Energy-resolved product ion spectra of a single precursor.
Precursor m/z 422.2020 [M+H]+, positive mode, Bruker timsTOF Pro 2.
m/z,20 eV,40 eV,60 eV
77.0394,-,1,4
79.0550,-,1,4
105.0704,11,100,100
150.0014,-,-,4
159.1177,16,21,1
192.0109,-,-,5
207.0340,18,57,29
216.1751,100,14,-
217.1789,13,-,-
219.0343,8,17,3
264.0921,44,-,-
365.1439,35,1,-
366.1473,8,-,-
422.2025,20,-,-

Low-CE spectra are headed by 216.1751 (C15H22N+); high-CE spectra are headed by 105.0704 (C8H9+).
Fragments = 365.1439 C20H21N4OS+, 264.0921 C11H14N5OS+, 219.0343 C9H7N4OS+, 216.1751 C15H22N+, 207.0340 C8H7N4OS+, 159.1177 C12H15+, 105.0704 C8H9+
Formula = C23H27N5OS
Smiles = n1nc(CN(CC)C(Cc2ccc(C)cc2)C2CC2)n2c3ccsc3c(=O)n(C)c12
